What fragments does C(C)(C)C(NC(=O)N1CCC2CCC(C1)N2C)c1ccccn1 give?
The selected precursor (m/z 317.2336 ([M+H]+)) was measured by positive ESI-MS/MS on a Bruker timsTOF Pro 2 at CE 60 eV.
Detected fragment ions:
Tall [above 30% of base peak] | 134.0970	118.0655	93.0572	119.0729
Medium [5-30%] | 92.0498	141.1386	106.0650	113.1069	78.0334
Short [below 5%] | 98.0960	96.0804	112.1123
Collision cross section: 176.5
